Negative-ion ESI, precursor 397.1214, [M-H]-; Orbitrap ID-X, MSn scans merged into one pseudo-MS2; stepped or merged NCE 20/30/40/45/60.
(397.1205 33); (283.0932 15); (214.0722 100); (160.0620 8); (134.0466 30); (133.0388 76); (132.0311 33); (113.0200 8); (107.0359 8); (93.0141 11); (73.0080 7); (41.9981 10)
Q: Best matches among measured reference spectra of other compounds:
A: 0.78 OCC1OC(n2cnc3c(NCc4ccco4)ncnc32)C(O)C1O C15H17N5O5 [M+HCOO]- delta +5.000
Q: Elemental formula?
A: C19H16F2N6O2
Q: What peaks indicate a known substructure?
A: 41.9981 = cyanate
Q: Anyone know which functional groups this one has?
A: amide; benzene ring; furan; pyrazole; pyrimidine; aryl fluoride
Q: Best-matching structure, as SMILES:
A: O=C(NCCn1ncc2c(NCc3ccco3)ncnc21)c1ccc(F)cc1F
